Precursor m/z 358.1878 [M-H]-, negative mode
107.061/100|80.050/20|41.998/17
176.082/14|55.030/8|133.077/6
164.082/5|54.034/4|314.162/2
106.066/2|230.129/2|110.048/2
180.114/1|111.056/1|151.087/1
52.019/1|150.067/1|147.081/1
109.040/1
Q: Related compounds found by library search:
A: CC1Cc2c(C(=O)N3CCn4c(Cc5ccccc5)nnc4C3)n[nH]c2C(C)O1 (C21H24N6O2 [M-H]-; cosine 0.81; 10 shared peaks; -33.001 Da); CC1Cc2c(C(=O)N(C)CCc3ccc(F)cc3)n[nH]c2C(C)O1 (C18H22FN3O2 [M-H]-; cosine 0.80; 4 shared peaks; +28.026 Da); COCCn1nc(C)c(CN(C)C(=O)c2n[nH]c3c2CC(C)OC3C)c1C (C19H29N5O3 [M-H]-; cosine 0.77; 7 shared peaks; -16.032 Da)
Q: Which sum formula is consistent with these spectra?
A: C18H25N5O3
Q: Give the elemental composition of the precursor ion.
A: C18H24N5O3-
Q: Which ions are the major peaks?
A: 107.061 C6H7N2-, 80.050 C5H6N-, 41.998 CNO-
Q: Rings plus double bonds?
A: 9
Q: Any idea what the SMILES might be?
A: Cc1noc(C2(C)CCN(C(=O)c3n[nH]c4c3CC(C)OC4C)CC2)n1
Q: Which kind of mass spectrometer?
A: Orbitrap ID-X
Q: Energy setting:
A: NCE 60%
